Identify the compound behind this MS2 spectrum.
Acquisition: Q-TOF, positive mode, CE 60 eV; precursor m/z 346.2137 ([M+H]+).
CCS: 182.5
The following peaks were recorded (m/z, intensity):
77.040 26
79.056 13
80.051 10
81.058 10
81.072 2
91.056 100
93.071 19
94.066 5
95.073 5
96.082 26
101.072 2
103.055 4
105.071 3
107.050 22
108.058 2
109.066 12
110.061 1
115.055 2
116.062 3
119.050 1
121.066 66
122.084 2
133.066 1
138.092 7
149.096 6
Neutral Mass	345.2052
Precursor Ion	C19H28N3O3+
Fragments	121.066 C8H9O+; 109.066 C7H9O+; 107.050 C7H7O+; 96.082 C6H10N+; 93.071 C7H9+; 91.056 C7H7+; 79.056 C6H7+; 77.040 C6H5+
Diagnostic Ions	77.040 = phenyl
Formula	C19H27N3O3
Rdbe	8
Groups	urea, benzene ring
Smiles	Cc1ccc(OCC(C)NC(=O)NC(C)Cc2c(C)noc2C)cc1
